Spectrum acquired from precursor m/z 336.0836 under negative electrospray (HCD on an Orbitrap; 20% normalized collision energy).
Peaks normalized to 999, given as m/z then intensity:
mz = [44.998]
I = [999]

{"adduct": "[M+HCOO]-", "neutral_mass": "291.0855", "formula": "C13H13N3O5", "precursor_ion": "C14H14N3O7-", "smiles": "CC(=O)N1CC2CC(C1)c1cc([N+](=O)[O-])c([N+](=O)[O-])cc12"}
